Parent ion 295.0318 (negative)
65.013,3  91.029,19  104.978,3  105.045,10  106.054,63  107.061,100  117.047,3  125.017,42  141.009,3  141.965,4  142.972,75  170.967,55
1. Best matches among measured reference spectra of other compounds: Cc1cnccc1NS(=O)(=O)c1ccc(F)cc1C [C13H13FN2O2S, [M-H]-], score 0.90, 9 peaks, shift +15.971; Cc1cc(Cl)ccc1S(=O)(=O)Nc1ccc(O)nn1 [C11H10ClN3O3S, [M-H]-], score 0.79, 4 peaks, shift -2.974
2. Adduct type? [M-H]-
3. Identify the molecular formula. C13H13ClN2O2S
4. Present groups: sulfonamide, benzene ring, pyridine, aryl chloride
5. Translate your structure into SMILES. Cc1cnccc1NS(=O)(=O)c1ccc(Cl)cc1C
6. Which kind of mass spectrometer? Bruker timsTOF Pro 2
7. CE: 60 eV
8. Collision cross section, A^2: 162.5
